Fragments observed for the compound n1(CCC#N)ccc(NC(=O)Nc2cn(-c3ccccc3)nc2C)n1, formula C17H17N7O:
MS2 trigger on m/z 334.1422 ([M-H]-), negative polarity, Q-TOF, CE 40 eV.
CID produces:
strong (>30%): 82.042 [C3H4N3-] 108.021 [C4H2N3O-]
medium (5-30%): 157.040
CCS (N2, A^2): 192.1
